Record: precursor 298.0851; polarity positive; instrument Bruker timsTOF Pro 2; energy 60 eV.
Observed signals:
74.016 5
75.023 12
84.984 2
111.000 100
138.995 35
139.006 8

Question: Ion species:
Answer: [M+H]+
Question: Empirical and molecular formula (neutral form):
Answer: C14H16ClNO4
Question: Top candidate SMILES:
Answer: O=C(O)CN(C(=O)c1ccccc1Cl)C1CCOCC1
